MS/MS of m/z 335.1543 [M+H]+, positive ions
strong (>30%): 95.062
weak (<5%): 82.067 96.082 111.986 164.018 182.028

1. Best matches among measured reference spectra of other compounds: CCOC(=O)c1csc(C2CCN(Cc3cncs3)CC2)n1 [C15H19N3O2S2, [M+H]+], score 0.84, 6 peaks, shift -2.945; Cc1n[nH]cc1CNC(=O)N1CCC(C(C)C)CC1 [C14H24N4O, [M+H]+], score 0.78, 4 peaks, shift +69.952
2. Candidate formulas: C12H25ClF2N2O4 (-0.2 ppm), C16H22N4O2S (+2.0 ppm), C8H18F4N8O2 (-5.6 ppm); 53 CHNOPSFCl formulas within 10 ppm
3. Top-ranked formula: C16H22N4O2S
4. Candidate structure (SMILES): CCOC(=O)c1csc(C2CCN(Cc3ccnn3C)CC2)n1
5. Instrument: Bruker timsTOF Pro 2
6. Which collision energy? 60 eV
7. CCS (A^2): 177.8
